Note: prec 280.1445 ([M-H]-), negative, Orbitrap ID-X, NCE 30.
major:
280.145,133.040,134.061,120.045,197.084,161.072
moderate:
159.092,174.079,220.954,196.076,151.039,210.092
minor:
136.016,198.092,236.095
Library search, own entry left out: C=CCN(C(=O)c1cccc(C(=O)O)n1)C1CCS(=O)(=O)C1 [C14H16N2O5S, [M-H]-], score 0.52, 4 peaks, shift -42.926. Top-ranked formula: C17H19N3O. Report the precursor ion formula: C17H18N3O-. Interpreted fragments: 197.084 C13H11NO-, 161.072 C9H9N2O-, 120.045 C7H6NO-. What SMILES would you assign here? Cc1ccc(N(CC2=NCCN2)c2cccc(O)c2)cc1. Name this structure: phentolamine.
